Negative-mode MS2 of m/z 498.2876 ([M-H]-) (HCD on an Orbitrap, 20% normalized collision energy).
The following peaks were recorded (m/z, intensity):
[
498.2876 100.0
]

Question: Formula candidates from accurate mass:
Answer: C23H43F2NO8 (-1.6 ppm), C25H38ClN9 (+2.0 ppm), C20H43FN5O6P (+2.8 ppm), C26H45NO6S (-3.8 ppm), C24H42ClN5O4 (+4.7 ppm); 50 CHNOPSFCl formulas within 5 ppm
Question: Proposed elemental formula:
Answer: C26H45NO6S
